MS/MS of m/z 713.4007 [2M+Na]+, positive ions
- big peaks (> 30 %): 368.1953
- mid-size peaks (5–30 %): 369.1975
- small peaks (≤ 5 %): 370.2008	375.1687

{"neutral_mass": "345.2052", "formula": "C19H27N3O3", "instrument": "Bruker timsTOF Pro 2", "collision_energy": "40 eV", "ccs": "264.0"}
